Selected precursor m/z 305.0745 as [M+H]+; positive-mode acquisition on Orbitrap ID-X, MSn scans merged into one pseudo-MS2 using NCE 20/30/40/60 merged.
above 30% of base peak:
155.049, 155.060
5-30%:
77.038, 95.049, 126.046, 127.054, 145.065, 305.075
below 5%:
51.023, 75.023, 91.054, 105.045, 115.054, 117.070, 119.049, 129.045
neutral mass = 304.0670
candidate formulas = C18H12N2OS (+0.6 ppm), C10H13F5N2OS (+1.1 ppm), C13H15F2O4P (-1.2 ppm); 33 CHNOPSFCl formulas within 5 ppm
formula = C18H12N2OS
diagnostic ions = 77.038 = phenyl
groups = amide, benzene ring, thiazole
smiles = O=C(Nc1nc2ccccc2s1)c1ccc2ccccc2c1
